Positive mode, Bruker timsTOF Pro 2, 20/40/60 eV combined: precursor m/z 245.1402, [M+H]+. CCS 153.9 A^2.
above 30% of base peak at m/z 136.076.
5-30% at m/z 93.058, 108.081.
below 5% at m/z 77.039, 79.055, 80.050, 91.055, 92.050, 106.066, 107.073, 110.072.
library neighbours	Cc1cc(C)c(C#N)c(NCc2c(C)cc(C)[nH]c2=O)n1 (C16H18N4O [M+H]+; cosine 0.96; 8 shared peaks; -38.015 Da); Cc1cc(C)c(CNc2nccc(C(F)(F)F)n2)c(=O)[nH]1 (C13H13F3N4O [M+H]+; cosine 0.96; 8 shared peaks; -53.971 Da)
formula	C13H16N4O
precursor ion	C13H17N4O+
fragments	136.076 C8H10NO+, 108.081 C7H10N+, 107.073 C7H9N+, 93.058 C6H7N+, 92.050 C6H6N+
groups	pyridine, pyrimidine
smiles	Cc1ccnc(NCc2c(C)cc(C)[nH]c2=O)n1
